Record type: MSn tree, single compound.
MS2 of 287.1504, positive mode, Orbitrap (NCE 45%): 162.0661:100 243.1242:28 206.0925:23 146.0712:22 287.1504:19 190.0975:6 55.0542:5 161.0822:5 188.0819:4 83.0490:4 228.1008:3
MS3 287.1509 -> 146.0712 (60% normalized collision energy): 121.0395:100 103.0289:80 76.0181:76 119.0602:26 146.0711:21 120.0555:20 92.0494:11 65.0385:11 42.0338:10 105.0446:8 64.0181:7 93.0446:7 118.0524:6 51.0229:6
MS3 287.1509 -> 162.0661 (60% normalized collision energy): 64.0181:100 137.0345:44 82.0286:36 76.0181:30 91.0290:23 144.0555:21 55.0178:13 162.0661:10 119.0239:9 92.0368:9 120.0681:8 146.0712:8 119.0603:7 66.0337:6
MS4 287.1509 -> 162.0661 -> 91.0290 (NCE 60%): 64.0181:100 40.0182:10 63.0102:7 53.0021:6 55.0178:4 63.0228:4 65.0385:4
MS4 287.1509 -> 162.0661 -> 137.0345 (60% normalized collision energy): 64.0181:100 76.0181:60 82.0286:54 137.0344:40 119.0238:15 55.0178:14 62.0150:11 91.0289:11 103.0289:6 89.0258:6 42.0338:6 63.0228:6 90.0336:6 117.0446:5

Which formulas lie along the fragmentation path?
C15H19N4O2+ -(C7H11NO2)-> C8H8N3+
1. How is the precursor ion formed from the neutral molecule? [M+H]+
2. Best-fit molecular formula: C15H18N4O2
3. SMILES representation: CC1(c2nc(-c3ccnc(N4CCOCC4)c3)no2)CC1
